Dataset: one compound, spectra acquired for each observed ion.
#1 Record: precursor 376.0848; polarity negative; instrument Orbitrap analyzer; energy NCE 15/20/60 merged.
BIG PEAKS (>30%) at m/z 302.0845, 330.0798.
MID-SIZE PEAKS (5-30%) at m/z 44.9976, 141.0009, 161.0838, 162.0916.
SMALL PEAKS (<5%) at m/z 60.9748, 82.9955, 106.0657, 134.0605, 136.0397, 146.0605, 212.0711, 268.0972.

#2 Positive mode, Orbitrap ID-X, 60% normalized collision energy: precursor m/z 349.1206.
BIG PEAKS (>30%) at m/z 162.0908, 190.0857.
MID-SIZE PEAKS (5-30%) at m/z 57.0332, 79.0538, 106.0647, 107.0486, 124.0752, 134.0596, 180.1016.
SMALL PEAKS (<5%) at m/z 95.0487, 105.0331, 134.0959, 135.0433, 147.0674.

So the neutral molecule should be 331.0866 from 376.0848 as [M+HCOO]-; 331.0868 from 349.1206 as [M+NH4]+.
Neutral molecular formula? C17H17NO4S. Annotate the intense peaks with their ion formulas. from the [M+NH4]+ precursor, 190.0857 C11H12NO2+, 162.0908 C10H12NO+, 134.0596 C8H8NO+, 107.0486 C7H7O+, 106.0647 C7H8N+. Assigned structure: CCC(=O)Nc1cc(C(=O)OCC(=O)c2cccs2)ccc1C. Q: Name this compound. 2-oxo-2-(2-thienyl)ethyl 4-methyl-3-(propionylamino)benzoate.
